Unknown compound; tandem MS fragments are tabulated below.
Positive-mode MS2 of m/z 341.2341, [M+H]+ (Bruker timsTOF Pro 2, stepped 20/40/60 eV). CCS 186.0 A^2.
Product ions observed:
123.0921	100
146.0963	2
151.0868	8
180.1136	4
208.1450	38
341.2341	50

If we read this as [M+H]+, the neutral should be 341.2341 - 1.0073 = 340.2268 Da.
Filtering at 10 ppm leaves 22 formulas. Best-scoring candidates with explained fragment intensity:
C20H28N4O +1.5 ppm, 100%
C17H29FN4O2 -1.9 ppm, 100%
C18H33N2O2P -3.4 ppm, 72%
C17H32N4OS -8.4 ppm, 100%
Rather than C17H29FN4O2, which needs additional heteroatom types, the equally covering C20H28N4O is selected (+1.5 ppm, RDBE 9).
Fragment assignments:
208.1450 C11H18N3O+, loss of C9H11N
180.1136 C9H14N3O+, loss of C11H15N
151.0868 C8H11N2O+, loss of C12H18N2
123.0921 C7H11N2+, loss of C13H18N2O
Which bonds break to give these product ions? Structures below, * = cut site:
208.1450 *CCCNC(=O)Cc1c(C)nn(C)c1C
180.1136 *CNC(=O)Cc1c(C)nn(C)c1C
151.0868 *C(=O)Cc1c(C)nn(C)c1C
123.0921 *Cc1c(C)nn(C)c1C
The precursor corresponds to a C20H28N4O species with structure Cc1nn(C)c(C)c1CC(=O)NCCCN1CCc2ccccc2C1.
Some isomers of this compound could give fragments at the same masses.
